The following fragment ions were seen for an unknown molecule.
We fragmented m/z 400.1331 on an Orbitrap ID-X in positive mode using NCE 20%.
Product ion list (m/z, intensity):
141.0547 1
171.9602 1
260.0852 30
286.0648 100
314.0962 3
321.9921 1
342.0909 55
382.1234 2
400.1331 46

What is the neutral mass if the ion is [M+H]+? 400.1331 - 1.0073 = 399.1258 Da.
77 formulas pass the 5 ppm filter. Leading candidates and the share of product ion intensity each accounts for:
C15H24F2NO7P -0.1 ppm, 99%
C13H21N9O2S2 -0.3 ppm, 99%
C14H20F3N3O7 +1.2 ppm, 99%
C20H21N3O4S +1.4 ppm, 99%
C12H17N9O7 +1.8 ppm, 99%
Both C20H21N3O4S and C12H17N9O7 annotate the same product ions, yet the formula is C20H21N3O4S (+1.4 ppm, RDBE 12).
How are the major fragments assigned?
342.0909 C17H16N3O3S+, loss of C3H6O
314.0962 C16H16N3O2S+, loss of C4H6O2
286.0648 C14H12N3O2S+, loss of C6H10O2
260.0852 C13H14N3OS+, loss of C7H8O3
Hence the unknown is COc1ccc2[nH]c(C)c(-c3csc(NC(=O)C4CC(=O)OC4(C)C)n3)c2c1, corresponding to C20H21N3O4S.
